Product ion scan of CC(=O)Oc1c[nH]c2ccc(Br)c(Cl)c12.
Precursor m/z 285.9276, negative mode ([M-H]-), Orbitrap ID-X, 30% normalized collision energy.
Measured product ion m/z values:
> 30 % | 78.919 [Br-] 242.909 [C8H3BrClNO-] 243.917 [C8H4BrClNO-]
5–30 % | 285.927 [C10H6BrClNO2-]
≤ 5 % | 163.991 [C8H3ClNO-]
